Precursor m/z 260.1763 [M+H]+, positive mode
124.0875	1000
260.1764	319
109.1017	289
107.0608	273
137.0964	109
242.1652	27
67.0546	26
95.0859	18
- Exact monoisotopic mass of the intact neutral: 259.1685
- Possible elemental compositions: C15H21N3O (+2.2 ppm), C13H26NO2P (-4.2 ppm), C14H26ClNO (-4.9 ppm); 6 CHNOPSFCl formulas within 10 ppm
- Elemental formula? C15H21N3O
- Assign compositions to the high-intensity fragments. 137.0964 C9H13O+, 124.0875 C6H10N3+, 109.1017 C8H13+, 107.0608 C6H7N2+
- Please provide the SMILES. CC(NC(=O)CC1CC2CCC1C2)c1cnccn1
- Instrument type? Bruker timsTOF Pro 2
- CE: 20 eV
- Collision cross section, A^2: 165.2
